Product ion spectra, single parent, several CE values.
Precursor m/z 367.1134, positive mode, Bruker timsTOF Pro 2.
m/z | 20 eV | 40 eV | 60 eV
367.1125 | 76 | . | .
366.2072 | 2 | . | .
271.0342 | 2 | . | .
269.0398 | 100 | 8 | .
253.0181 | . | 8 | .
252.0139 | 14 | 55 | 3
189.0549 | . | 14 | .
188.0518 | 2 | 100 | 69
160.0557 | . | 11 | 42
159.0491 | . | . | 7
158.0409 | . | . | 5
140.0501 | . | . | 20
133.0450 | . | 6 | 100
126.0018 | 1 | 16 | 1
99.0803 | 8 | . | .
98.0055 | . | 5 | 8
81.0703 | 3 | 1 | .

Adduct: [M+H]+
Formula: C17H19FN2O4S
Smiles: c1(Oc2ccc(F)cc2)ncccc1S(=O)(=O)NC1(C)CCOCC1
Name: 2-(4-fluorophenoxy)-N-(4-methyloxan-4-yl)pyridine-3-sulfonamide
